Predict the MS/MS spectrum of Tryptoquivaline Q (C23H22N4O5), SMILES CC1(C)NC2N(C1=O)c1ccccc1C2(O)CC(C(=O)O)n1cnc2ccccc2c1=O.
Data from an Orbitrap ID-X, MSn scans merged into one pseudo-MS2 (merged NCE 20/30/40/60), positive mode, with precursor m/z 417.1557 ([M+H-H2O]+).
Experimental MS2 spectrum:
147.0553 137
167.0606 91
167.0731 86
168.0684 171
182.0841 99
182.0967 106
183.0919 675
185.0712 131
197.1075 104
225.1025 162
243.1131 999
271.1081 930
